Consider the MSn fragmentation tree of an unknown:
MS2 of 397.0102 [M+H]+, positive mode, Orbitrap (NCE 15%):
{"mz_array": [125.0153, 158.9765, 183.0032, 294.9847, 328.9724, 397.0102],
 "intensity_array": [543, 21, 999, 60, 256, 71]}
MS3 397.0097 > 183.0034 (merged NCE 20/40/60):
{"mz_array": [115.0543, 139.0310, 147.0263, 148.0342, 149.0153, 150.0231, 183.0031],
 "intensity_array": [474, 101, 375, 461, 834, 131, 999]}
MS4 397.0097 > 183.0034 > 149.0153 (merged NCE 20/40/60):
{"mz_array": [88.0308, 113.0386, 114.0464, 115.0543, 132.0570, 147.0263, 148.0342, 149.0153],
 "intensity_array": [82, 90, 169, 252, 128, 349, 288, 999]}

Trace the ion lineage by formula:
C18H16Cl3N2S+ -(C9H8Cl2N2)-> C9H8ClS+ -(H2S)-> C9H6Cl+
Formula	C18H15Cl3N2S
Smiles	Clc1ccc(CSC(Cn2ccnc2)c2ccc(Cl)cc2Cl)cc1
